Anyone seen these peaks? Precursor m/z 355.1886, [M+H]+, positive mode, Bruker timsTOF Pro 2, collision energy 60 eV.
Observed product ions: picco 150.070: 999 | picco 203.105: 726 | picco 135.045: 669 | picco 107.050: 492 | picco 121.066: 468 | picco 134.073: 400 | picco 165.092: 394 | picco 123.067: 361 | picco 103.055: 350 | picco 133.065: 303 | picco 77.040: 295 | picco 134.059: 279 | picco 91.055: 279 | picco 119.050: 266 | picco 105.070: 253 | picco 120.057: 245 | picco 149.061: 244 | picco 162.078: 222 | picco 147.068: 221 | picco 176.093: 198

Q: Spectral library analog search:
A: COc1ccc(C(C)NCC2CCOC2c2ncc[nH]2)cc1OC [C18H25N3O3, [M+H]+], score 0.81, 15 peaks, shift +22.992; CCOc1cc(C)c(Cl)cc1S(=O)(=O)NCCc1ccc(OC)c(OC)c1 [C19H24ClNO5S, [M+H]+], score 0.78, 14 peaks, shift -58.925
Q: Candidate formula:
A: C18H22N6O2
Q: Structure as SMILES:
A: COc1ccc(CCNc2cc(-n3nc(C)cc3N)ncn2)cc1OC
